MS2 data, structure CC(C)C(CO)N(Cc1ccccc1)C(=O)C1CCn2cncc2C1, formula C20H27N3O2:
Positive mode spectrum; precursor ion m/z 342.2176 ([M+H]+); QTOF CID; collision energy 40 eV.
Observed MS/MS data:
high, >30%: m/z 91.055 [C7H7+] 121.077 [C7H9N2+] 167.082 256.145 [C15H18N3O+] 342.218 [C20H28N3O2+]
mid, 5-30%: m/z 94.066 [C6H8N+] 104.050 [C7H6N+] 149.072 [C8H9N2O+] 208.109 [C10H14N3O2+] 211.124 220.145 [C12H18N3O+]
low, <5%: m/z 120.082 [C8H10N+]
CCS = 184.4
